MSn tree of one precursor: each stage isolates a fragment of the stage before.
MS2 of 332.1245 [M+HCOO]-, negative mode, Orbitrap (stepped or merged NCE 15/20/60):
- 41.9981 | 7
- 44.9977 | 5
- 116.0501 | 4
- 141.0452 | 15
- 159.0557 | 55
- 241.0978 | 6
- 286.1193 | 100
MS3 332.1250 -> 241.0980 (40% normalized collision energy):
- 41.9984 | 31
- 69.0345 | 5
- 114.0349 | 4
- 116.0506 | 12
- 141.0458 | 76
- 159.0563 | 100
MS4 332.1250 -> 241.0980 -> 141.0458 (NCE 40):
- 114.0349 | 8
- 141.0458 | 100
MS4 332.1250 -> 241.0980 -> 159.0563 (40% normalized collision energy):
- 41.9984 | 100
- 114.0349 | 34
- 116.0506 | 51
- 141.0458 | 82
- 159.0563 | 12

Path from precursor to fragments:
C16H18N3O5- -(C2H5NO3)-> C14H13N2O2- -(C5H8O2)-> C9H5N2-
C16H18N3O5- -(C2H5NO3)-> C14H13N2O2- -(C5H6O)-> C9H7N2O-
1. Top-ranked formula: C15H17N3O3
2. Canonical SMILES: C1CN(C(=O)c2cccc3cc[nH]c23)CCC1(O)C(N)=O
3. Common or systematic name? 4-hydroxy-1-(1H-indole-7-carbonyl)piperidine-4-carboxamide
